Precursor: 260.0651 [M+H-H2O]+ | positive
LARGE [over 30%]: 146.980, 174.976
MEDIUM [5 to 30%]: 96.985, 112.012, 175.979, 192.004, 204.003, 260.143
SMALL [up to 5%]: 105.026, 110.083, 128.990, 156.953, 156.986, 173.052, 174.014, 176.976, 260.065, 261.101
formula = C12H14ClF2NO2
fragments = 204.003 C8H5ClF2NO+; 192.004 C7H5ClF2NO+; 174.976 C7H2ClF2O+; 156.986 C7H3ClFO+; 146.980 C6H2ClF2+; 112.012 C6H2F2+
smiles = CCC(O)CCNC(=O)c1cc(F)c(Cl)cc1F
instrument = Bruker timsTOF Pro 2
collision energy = 20/40/60 eV combined
ccs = 158.7
